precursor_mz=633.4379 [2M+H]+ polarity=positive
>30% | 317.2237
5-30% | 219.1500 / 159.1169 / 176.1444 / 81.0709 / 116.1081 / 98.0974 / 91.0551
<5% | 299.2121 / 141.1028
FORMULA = C19H28N2O2
FRAGMENTS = 317.2237 C19H29N2O2+; 219.1500 C13H19N2O+; 176.1444 C12H18N+; 159.1169 C12H15+; 116.1081 C6H14NO+; 98.0974 C6H12N+; 91.0551 C7H7+; 81.0709 C6H9+
RDBE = 7
SMILES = O=C(NC1CCC(O)CC1)NC1CCC(Cc2ccccc2)C1
NAME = 3-(3-benzylcyclopentyl)-1-[(1r,4r)-4-hydroxycyclohexyl]urea
INSTRUMENT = Bruker timsTOF Pro 2
COLLISION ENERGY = 60 eV
CCS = 265.7
